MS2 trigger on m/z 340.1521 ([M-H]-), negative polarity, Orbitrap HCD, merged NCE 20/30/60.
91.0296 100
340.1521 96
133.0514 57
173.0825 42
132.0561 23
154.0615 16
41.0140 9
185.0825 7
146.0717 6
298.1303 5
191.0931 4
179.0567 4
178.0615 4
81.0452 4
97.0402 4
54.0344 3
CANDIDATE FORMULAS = C13H23ClF3N5 (-0.1 ppm), C14H29FNO3PS (+1.2 ppm), C16H19N7O2 (-1.9 ppm); 23 CHNOPSFCl formulas within 5 ppm
FORMULA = C16H19N7O2
FRAGMENTS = 173.0825 C9H9N4-; 154.0615 C6H8N3O2-; 133.0514 C6H5N4-; 132.0561 C7H6N3-; 91.0296 C5H3N2-
RDBE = 11
SMILES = Cn1c(N2CCC(Nc3ncnn4cccc34)C2)cc(=O)n(C)c1=O
